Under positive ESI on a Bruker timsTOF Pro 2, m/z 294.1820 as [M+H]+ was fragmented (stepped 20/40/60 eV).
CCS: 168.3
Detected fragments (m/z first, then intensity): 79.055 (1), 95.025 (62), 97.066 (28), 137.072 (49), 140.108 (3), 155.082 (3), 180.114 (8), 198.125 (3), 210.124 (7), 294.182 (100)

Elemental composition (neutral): C15H23N3O3. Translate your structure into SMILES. n1cn(C(C)C)cc1C(=O)N1CCOC2(CCCOC2)C1.
